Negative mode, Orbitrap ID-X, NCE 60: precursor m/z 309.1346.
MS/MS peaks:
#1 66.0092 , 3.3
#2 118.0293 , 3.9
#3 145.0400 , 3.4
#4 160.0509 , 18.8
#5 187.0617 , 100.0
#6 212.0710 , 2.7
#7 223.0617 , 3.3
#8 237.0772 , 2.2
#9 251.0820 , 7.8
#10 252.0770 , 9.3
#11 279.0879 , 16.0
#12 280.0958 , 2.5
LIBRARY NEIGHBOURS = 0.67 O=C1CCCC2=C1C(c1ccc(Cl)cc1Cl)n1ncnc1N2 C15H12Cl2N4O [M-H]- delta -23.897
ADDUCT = [M-H]-
FORMULA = C17H18N4O2
PRECURSOR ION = C17H17N4O2-
FRAGMENTS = 279.0879 C15H11N4O2-; 187.0617 C9H7N4O-; 160.0509 C8H6N3O-
RDBE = 11
SMILES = CCOc1ccc(C2C3=C(CCCC3=O)Nc3ncnn32)cc1
